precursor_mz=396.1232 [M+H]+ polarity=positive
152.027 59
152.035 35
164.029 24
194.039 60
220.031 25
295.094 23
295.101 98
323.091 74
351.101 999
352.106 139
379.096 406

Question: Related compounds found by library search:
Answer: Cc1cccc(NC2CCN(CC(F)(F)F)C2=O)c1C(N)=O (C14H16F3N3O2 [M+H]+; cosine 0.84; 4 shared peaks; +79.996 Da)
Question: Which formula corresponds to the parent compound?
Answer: C20H18ClN5O2
Question: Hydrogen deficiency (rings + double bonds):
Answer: 14
Question: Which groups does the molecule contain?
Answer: amide; benzene ring; aryl chloride
Question: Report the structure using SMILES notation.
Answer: n1nn(-c2ccccc2Cl)c(C)c1C(=O)N1Cc2ccccc2CC1C(N)=O
Question: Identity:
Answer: (3S)-2-[1-(2-chlorophenyl)-5-methyl-1H-1,2,3-triazole-4-carbonyl]-1,2,3,4-tetrahydroisoquinoline-3-carboxamide
Question: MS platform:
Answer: Bruker timsTOF Pro 2
Question: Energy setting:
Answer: 20 eV
Question: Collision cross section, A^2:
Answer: 274.0
